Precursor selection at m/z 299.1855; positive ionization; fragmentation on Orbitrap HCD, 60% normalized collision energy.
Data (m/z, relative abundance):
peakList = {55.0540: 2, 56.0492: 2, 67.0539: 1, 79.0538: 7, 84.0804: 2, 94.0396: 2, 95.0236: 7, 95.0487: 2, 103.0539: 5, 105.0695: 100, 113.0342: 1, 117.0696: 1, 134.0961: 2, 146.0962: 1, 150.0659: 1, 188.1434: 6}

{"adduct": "[M+H]+", "formula": "C17H22N4O", "smiles": "O=C(NC1CCN(CCc2ccccc2)CC1)c1ccn[nH]1"}
